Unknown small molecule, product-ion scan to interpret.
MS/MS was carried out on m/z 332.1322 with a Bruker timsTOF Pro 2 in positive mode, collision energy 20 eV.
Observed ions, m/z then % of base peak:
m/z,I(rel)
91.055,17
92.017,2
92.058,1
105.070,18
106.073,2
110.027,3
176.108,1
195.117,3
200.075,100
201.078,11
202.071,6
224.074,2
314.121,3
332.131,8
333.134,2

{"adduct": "[M+H]+", "formula": "C18H21NO3S", "groups": "amide, benzene ring", "smiles": "S(=O)(=O)(CCNC(=O)Cc1ccccc1C)Cc1ccccc1"}
